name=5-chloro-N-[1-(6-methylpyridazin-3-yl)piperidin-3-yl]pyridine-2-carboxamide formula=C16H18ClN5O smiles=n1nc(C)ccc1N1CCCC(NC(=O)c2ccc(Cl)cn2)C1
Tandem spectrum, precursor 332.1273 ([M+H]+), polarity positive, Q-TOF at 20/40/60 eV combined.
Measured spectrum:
M/Z|Height [%]|Ion
332.128|100|C16H19ClN5O+
176.119|48|C10H14N3+
148.088|23|C8H10N3+
134.072|7|C7H8N3+
122.072|22|C6H8N3+
111.995|8|C5H3ClN+
110.072|3|C5H8N3+
95.061|4|C5H7N2+
CCS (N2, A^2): 177.0
